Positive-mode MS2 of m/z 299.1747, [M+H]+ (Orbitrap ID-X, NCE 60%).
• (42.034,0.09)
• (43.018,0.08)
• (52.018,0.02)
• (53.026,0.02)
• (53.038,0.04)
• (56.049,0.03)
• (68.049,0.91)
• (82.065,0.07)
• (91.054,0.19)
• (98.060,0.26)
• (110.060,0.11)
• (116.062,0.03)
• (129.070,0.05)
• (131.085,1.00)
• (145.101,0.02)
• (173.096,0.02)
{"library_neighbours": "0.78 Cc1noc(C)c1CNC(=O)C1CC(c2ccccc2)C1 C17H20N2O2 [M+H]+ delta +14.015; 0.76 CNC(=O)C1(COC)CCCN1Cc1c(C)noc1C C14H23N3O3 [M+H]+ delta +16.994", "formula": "C18H22N2O2", "fragments": "131.085 C10H11+, 110.060 C6H8NO+, 98.060 C5H8NO+, 91.054 C7H7+, 68.049 C4H6N+", "smiles": "Cc1noc(C)c1CNC(=O)CC1CCCc2ccccc21"}
